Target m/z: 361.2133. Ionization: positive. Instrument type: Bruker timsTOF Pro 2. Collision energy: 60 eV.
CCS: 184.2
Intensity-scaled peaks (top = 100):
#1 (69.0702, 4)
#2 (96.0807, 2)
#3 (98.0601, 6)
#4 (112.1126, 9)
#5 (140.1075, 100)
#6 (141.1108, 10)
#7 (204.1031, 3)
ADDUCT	[M+H]+
FORMULA	C20H28N2O4
SMILES	CC(C)(C)C(=O)Nc1cccc(C(=O)OCCN2CCCCCC2=O)c1
